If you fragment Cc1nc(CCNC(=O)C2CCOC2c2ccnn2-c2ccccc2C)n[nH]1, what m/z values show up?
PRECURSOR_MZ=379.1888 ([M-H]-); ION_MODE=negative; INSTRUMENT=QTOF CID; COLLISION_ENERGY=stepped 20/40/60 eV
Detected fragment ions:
mz,I,label
379.1891,100,C20H23N6O2-
96.0575,51,C4H6N3-
125.0839,48,C5H9N4-
349.1794,46,C19H21N6O-
108.0573,6,C5H6N3-
361.1791,5,C20H21N6O-
151.0623,3,C6H7N4O-
95.0491,3,C6H7O-
CCS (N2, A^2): 188.9
